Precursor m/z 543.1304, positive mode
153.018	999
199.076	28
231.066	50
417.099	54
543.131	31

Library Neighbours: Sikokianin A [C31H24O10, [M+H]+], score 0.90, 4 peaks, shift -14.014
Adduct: [M+H]+
Formula: C30H22O10
Precursor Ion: C30H23O10+
Fragments: 417.099 C24H17O7+; 231.066 C13H11O4+; 153.018 C7H5O4+
Class: Flavonoids / Biflavonoids and polyflavonoids
Np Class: Shikimates and Phenylpropanoids > Flavonoids
Smiles: O=C1c2c(O)cc(O)cc2OC(c2ccc(O)cc2)C1C1C(=O)c2c(O)cc(O)cc2OC1c1ccc(O)cc1
Name: Chamaejasmine
Reported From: Stellera chamaejasme, Wikstroemia sikokiana, Diphysa robinioides, Diphysa americana and 4 more
Instrument: Orbitrap ID-X
Collision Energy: NCE 15
